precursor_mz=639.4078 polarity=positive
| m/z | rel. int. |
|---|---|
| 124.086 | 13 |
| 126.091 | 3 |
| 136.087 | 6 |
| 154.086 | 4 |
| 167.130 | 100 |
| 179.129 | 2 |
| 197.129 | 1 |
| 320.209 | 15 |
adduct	[2M+H]+
formula	C16H25N5O2
fragments	320.209 C16H26N5O2+, 167.130 C8H15N4+, 154.086 C8H12NO2+, 136.087 C7H10N3+, 124.086 C6H10N3+
smiles	CN(Cc1nnc(C2CC2)n1C)C(=O)C12CNCC1CCOC2
instrument	Bruker timsTOF Pro 2
collision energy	60 eV
ccs	246.8
